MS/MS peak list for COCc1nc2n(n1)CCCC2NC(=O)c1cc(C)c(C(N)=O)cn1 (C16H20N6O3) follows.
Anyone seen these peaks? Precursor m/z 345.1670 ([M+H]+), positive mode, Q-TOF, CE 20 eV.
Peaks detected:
134.073 35 C7H8N3+
166.099 80 C8H12N3O+
295.131 49 C15H15N6O+
313.141 792 C15H17N6O2+
345.167 999 C16H21N6O3+
CCS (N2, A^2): 187.2
